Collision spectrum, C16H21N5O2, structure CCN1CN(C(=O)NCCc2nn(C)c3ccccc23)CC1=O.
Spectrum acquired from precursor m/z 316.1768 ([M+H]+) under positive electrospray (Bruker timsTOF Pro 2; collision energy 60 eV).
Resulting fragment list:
77.0390	23
79.0547	12
89.0395	4
91.0546	17
92.0498	23
104.0499	5
106.0654	20
115.0546	17
117.0579	36
118.0588	21
119.0609	58
130.0658	15
131.0608	19
132.0812	8
133.0758	10
143.0610	11
144.0687	73
158.0837	7
159.0921	100
